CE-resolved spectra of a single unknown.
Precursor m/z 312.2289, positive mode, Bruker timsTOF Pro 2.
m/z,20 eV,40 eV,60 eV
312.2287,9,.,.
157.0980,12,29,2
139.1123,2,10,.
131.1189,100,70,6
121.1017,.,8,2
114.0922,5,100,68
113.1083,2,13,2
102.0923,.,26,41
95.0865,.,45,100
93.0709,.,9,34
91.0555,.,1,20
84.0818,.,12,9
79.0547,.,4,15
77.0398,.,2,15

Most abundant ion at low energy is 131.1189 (C6H15N2O+); at high energy it is 95.0865 (C7H11+).
- By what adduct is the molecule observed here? [M+H]+
- Give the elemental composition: C16H29N3O3
- SMILES: C1COCCC12CCCC2NC(=O)NCCC(=O)NCCC
